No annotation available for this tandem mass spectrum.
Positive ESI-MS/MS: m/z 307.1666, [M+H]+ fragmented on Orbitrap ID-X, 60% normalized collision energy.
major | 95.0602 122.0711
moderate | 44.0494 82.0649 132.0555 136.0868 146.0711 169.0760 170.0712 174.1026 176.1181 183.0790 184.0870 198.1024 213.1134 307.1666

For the [M+H]+ case the neutral comes to 307.1666 - 1.0073 = 306.1593 Da.
Candidates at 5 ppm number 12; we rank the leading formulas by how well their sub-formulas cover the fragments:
C17H18N6 +0.1 ppm, 100%
C14H19FN6O -3.6 ppm, 100%
C9H22N8O2S +2.2 ppm, 70%
C13H23FN2O5 +0.7 ppm, 46%
C14H27FN2S2 -2.1 ppm, 46%
Coverage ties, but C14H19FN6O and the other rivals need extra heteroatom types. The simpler C17H18N6 is right (+0.1 ppm; RDBE 12).
Can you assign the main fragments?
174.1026 C10H12N3+, loss of C7H7N3
170.0712 C10H8N3+, loss of C7H11N3
146.0711 C8H8N3+, loss of C9H11N3
136.0868 C7H10N3+, loss of C10H9N3
122.0711 C6H8N3+, loss of C11H11N3
95.0602 C5H7N2+, loss of C12H12N4
44.0494 C2H6N+, loss of C15H13N5
Parts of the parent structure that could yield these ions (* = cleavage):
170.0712 *C1CN(c2cccnc2C#N)CC1*
146.0711 *CN(C*)c1cccnc1C#N
136.0868 *CN(C*)c1ncncc1C
95.0602 *c1ncncc1C
We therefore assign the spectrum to Cc1cncnc1N1CC2CN(c3cccnc3C#N)CC2C1, a compound of formula C17H18N6.
